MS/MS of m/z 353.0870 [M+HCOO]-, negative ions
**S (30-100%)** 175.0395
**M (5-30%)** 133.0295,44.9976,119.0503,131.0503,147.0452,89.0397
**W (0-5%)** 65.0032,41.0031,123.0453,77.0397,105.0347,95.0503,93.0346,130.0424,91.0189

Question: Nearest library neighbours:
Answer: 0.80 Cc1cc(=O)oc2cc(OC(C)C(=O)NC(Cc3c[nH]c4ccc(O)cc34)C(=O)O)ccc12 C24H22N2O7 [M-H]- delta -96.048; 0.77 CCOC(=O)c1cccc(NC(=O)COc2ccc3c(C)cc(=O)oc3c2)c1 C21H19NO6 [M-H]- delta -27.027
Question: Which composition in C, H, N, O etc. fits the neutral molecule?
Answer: C15H16O7
Question: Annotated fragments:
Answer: 175.0395 C10H7O3-, 133.0295 C8H5O2-, 44.9976 CHO2-
Question: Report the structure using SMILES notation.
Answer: Cc1cc(=O)oc2cc(OC3OCC(O)C(O)C3O)ccc12
Question: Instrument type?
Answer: Orbitrap ID-X, MSn scans merged into one pseudo-MS2
Question: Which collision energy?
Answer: NCE 15/20/40/60 merged
